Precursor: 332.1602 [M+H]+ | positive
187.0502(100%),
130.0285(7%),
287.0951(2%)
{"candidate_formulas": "C15H23F2N3OS (-0.2 ppm), C17H21N3O4 (-0.9 ppm), C10H27ClN5O3P (-3.3 ppm), C8H20F3N9S (+4.5 ppm), C16H24F2NO2P (+5.0 ppm); 22 CHNOPSFCl formulas within 5 ppm", "formula": "C17H21N3O4", "fragments": "187.0502 C10H7N2O2+, 130.0285 C8H4NO+", "smiles": "Cc1noc(-c2ccccc2C(=O)N2CCC(O)(COC)CC2)n1", "instrument": "Orbitrap ID-X", "collision_energy": "NCE 30"}
